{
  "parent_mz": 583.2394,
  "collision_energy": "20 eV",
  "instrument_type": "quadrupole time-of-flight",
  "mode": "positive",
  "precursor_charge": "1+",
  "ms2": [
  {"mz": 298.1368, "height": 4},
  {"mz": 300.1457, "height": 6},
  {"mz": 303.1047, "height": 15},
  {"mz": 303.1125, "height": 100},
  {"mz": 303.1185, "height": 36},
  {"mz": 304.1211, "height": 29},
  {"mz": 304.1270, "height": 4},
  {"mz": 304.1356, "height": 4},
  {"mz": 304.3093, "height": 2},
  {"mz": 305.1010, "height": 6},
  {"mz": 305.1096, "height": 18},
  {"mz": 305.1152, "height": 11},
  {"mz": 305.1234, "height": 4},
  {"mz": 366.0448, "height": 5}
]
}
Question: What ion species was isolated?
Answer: [2M+Na]+
Question: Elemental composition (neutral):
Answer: C14H20N2O2S
